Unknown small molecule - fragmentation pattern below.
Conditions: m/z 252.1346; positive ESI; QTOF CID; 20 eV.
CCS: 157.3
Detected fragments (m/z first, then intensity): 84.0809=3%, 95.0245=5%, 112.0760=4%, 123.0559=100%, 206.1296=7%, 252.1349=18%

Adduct [M+H]+ -> M = 252.1346 - 1.0073 = 251.1273 Da
Formula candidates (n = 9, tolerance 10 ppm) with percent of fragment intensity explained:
C12H17N3O3 +1.3 ppm, 100%
C9H18FN3O4 -3.2 ppm, 12%
C7H18ClN7O +4.7 ppm, 6%
C10H14FN7 -8.6 ppm, 9%
C12H17F4N -9.5 ppm, 9%
Taking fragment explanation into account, C12H17N3O3 ranks highest (+1.3 ppm; RDBE 6).
Annotated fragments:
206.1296 C11H16N3O+, loss of formic acid (or H2O + CO) (CH2O2)
123.0559 C6H7N2O+, loss of C6H11NO2
112.0760 C6H10NO+, loss of C6H8N2O2
95.0245 C4H3N2O+, loss of C8H15NO2
Each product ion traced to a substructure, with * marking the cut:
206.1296 *C1(C)CCN(C(=O)c2cnn(CC)c2)C1
123.0559 *C(=O)c1cnn(CC)c1
95.0245 *C(=O)c1cnn(*)c1
Annotation: CCn1cc(C(=O)N2CCC(C)(C(=O)O)C2)cn1, C12H17N3O3
